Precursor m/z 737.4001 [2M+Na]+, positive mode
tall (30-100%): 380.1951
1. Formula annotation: C20H27N3O3
2. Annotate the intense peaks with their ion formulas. 380.1951 C20H27N3NaO3+
3. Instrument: Bruker timsTOF Pro 2
4. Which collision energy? 40 eV
5. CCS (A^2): 270.1
